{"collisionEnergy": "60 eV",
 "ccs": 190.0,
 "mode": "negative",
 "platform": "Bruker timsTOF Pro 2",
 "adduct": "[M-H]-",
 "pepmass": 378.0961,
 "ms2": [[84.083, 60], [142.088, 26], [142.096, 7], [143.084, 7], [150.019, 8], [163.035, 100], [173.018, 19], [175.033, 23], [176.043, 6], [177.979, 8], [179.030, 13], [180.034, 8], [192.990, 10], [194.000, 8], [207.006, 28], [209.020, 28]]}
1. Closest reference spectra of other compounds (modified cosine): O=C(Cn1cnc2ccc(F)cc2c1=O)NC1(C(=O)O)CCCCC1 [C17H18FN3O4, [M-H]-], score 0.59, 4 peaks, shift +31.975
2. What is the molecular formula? C17H21N3O3S2
3. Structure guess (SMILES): Cc1sc2ncnc(SCC(=O)OCC(=O)NC3CCCC3)c2c1C
